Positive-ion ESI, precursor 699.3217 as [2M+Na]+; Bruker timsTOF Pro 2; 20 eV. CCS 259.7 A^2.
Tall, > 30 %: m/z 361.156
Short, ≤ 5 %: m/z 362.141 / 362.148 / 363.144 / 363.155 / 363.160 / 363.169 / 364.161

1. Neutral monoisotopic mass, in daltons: 338.1664
2. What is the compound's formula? C17H26N2O3S
3. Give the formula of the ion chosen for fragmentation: C34H52N4NaO6S2+
4. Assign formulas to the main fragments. 361.156 C17H26N2NaO3S+
